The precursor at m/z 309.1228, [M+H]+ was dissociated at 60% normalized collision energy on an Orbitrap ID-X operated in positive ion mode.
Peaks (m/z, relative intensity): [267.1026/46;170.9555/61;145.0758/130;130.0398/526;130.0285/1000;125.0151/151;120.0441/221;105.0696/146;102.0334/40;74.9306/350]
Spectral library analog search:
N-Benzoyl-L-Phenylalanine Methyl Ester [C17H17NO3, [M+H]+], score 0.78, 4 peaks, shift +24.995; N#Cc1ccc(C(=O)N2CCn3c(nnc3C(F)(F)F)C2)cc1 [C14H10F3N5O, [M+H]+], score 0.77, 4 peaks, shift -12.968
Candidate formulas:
C18H16N2O3 (-1.8 ppm), C12H21ClF4O2 (-3.6 ppm), C11H21FN4OS2 (+4.7 ppm); 22 CHNOPSFCl formulas within 5 ppm
From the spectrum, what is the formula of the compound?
C18H16N2O3
Annotate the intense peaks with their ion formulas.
130.0285 C8H4NO+, 120.0441 C7H6NO+, 105.0696 C8H9+, 102.0334 C7H4N+
Neutral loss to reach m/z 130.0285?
C10H13NO2
Proposed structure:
N#Cc1cccc(C(=O)OCC(=O)NCCc2ccccc2)c1
